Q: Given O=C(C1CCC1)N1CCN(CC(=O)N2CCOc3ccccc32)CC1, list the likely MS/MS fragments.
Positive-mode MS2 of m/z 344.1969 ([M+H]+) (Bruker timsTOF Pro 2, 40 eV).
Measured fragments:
m/z = 262.155, 181.134, 152.107, 126.092, 99.092, 97.077, 83.049, 70.065
Height = 3, 62, 6, 14, 100, 3, 5, 4
Collision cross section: 190.1
